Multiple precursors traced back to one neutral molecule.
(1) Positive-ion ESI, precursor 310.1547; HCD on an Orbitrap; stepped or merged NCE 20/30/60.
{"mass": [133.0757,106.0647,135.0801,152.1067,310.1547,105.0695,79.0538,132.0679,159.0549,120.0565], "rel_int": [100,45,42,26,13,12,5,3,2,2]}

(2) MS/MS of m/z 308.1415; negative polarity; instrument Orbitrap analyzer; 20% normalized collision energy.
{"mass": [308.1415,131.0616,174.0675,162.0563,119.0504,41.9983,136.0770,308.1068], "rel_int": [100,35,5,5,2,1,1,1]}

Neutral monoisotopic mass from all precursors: 309.1474 from 310.1547 as [M+H]+, 309.1488 from 308.1415 as [M-H]-.
Best-fit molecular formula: C18H19N3O2
Annotate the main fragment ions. from the [M+H]+ precursor, 152.1067 C9H14NO+; 135.0801 C9H11O+; 133.0757 C8H9N2+; 106.0647 C7H8N+; 105.0695 C8H9+
Connectivity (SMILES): COc1cccc(CCNC(=O)Nc2c[nH]c3ccccc23)c1
